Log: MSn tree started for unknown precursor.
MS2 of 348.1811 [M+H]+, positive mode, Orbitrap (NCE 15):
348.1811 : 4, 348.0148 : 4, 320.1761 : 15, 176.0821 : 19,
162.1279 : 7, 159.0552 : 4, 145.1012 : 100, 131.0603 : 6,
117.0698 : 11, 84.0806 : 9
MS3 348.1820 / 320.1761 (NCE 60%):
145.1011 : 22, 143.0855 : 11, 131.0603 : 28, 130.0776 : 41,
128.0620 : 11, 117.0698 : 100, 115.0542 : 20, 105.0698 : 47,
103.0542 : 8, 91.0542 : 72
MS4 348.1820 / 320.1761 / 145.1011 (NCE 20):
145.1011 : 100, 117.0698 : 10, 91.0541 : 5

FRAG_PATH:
C20H22N5O+, minus N2 gives C20H22N3O+, minus C9H9N3O gives C11H13+
Elemental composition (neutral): C20H21N5O. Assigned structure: CC1(c2ccccc2)CC(NC(=O)Cc2ccc(-n3cnnn3)cc2)C1.
